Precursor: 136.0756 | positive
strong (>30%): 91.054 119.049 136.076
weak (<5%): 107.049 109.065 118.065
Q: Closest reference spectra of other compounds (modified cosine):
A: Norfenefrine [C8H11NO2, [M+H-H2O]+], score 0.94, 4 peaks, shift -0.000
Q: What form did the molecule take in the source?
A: [M+H-H2O]+
Q: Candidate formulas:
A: C8H11NO2 (-0.6 ppm), C3H12ClN5 (+5.0 ppm)
Q: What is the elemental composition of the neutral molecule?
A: C8H11NO2
Q: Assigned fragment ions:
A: 119.049 C8H7O+; 118.065 C8H8N+; 91.054 C7H7+
Q: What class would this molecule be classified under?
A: 1-hydroxy-2-unsubstituted benzenoids
Q: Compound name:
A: Octopamine
Q: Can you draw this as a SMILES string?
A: NCC(O)c1ccc(O)cc1
Q: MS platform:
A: Orbitrap ID-X
Q: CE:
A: NCE 20%
